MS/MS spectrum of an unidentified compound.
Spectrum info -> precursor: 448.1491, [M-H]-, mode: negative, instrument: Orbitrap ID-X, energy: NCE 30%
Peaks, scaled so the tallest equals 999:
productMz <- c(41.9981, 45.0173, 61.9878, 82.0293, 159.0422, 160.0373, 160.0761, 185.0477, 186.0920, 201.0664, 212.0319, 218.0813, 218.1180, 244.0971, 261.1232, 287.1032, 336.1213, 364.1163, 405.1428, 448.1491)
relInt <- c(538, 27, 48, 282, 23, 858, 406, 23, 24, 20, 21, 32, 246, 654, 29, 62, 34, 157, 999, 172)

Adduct [M-H]- -> M = 448.1491 + 1.0073 = 449.1564 Da
Of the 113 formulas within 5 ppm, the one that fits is C22H22F3N3O4 (+0.3 ppm, RDBE 12).
Fragment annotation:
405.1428 C21H20F3N2O3-, loss of isocyanic acid (CHNO)
244.0971 C14H14NO3-, loss of C8H7F3N2O
160.0761 C10H10NO-, loss of C12H11F3N2O3
160.0373 C7H5F3N-, loss of C15H16N2O4
41.9981 CNO-, loss of C21H21F3N2O3; cyanate
Cleavage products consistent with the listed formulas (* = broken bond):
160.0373 *Nc1ccccc1C(F)(F)F
Solution: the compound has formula C22H22F3N3O4 and SMILES COCCOc1ccc(C2NC(=O)NC(C)=C2C(=O)Nc2ccccc2C(F)(F)F)cc1.
